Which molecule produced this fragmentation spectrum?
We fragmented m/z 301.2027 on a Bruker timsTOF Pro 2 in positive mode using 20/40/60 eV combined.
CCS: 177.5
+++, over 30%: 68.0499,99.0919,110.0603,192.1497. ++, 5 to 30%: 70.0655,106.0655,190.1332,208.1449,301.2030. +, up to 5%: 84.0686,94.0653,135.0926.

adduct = [M+H]+
formula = C17H24N4O
smiles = c1(CN2CCN(CCc3ccncc3)CC2)c(C)noc1C
name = 1-[(3,5-dimethyl-1,2-oxazol-4-yl)methyl]-4-[2-(pyridin-4-yl)ethyl]piperazine
